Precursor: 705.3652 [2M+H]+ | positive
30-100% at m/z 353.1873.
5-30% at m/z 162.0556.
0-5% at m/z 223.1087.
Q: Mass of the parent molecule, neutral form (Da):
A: 352.1787
Q: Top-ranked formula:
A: C21H24N2O3
Q: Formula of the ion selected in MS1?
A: C42H49N4O6+
Q: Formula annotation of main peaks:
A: 353.1873 C21H25N2O3+; 162.0556 C9H8NO2+
Q: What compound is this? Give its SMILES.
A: CC(=O)Nc1cccc(C(=O)N2CCOC(CCc3ccccc3)C2)c1
Q: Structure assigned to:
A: N-{3-[2-(2-phenylethyl)morpholine-4-carbonyl]phenyl}acetamide
Q: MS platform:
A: Bruker timsTOF Pro 2
Q: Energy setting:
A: 40 eV
Q: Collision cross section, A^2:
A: 252.6
